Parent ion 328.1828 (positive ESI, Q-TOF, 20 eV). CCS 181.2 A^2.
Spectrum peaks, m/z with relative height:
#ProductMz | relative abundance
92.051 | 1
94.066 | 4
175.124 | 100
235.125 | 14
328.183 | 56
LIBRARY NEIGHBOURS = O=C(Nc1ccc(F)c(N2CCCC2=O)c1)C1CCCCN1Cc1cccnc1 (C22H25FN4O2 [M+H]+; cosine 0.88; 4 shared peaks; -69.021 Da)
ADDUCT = [M+H]+
FORMULA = C19H22FN3O
SMILES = C1CCCN(Cc2cccnc2)C1C(=O)NCc1ccc(F)cc1
